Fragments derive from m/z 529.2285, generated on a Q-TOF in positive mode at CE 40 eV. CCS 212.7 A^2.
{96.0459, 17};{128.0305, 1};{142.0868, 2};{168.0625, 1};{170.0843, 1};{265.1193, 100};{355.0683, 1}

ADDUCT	[2M+H]+
FORMULA	C13H16N2O4
GROUPS	carboxylic acid, amide, pyridine, pyrrolidine
SMILES	CC(Oc1cccnc1)C(=O)N1CCCC1C(=O)O
NAME	1-[2-(pyridin-3-yloxy)propanoyl]pyrrolidine-2-carboxylic acid
